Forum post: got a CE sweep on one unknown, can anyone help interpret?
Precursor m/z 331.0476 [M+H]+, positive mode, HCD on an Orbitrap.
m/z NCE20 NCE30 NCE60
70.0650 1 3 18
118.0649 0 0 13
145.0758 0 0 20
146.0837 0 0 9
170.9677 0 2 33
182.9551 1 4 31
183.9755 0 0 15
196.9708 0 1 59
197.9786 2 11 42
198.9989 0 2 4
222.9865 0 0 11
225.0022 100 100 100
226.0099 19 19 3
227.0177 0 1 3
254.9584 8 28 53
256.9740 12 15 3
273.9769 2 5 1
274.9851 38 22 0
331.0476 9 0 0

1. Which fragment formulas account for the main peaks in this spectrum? 274.9851 C9H12BrN2OS+; 256.9740 C9H10BrN2S+; 254.9584 C9H8BrN2S+; 226.0099 C9H11BrN2+; 225.0022 C9H10BrN2+; 222.9865 C9H8BrN2+; 197.9786 C7H7BrN2+; 196.9708 C7H6BrN2+
2. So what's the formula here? C13H19BrN2OS
3. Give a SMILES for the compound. CC(C)(C)[S+]([O-])N1CCCC1c1cncc(Br)c1
